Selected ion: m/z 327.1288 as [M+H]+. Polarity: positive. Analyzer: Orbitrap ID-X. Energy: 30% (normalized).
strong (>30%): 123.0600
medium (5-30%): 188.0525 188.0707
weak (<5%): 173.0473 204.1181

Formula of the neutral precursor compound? C14H19FN4O2S. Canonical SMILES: Cc1cc(F)ccc1Cn1cc(C(C)(C)NS(C)(=O)=O)nn1.
